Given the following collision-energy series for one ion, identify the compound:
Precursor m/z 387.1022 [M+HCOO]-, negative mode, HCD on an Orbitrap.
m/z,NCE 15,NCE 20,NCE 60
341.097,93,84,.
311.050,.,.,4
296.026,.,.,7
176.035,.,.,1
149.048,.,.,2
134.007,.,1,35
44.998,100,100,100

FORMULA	C18H18N2O3S
SMILES	c1(C(=O)NC(C)c2ccc(OC)c(OC)c2)ccc2ncsc2c1
NAME	N-[1-(3,4-dimethoxyphenyl)ethyl]-1,3-benzothiazole-6-carboxamide
